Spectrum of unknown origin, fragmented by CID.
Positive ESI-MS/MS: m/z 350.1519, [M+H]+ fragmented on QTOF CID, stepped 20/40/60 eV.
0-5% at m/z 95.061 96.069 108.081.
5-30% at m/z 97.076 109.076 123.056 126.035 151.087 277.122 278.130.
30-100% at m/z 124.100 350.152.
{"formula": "C17H20FN3O4", "smiles": "Cc1nn(CC)c(C)c1C(=O)Nc1ccc(OC(C)C(=O)O)c(F)c1"}
